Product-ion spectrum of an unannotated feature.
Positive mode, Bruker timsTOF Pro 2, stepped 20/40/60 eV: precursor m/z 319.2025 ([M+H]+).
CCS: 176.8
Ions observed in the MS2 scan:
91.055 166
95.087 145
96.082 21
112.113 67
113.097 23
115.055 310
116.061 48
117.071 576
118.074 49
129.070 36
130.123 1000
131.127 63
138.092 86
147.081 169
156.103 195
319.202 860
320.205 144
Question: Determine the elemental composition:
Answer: C18H26N2O3
Question: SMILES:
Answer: c1cc(CNC(=O)N2CCC(CO)C2CC)c2c(c1)COCC2
